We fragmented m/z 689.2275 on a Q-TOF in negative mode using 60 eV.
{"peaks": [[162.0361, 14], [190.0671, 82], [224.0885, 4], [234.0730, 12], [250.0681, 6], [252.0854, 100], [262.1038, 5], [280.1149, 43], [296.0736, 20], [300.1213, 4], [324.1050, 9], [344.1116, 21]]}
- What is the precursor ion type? [2M-H]-
- Neutral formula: C19H17F2NO3
- Give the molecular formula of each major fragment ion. 262.1038 C18H13FN-; 190.0671 C11H9FNO-; 162.0361 C9H5FNO-
- Molecule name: 3-[1-(2,4-difluorophenyl)cyclobutaneamido]-4-methylbenzoic acid
- Identify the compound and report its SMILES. c1(C)ccc(C(=O)O)cc1NC(=O)C1(c2ccc(F)cc2F)CCC1
